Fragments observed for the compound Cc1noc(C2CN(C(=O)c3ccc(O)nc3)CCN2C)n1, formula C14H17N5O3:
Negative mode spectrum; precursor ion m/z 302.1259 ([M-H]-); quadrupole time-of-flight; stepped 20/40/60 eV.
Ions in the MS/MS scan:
high (above 30% of base peak): [218.0936 [C11H12N3O2-],302.1249 [C14H16N5O3-]]
mid (5-30%): [93.0220,121.0161,197.0570,203.0706]
Ion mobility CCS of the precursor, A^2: 185.4
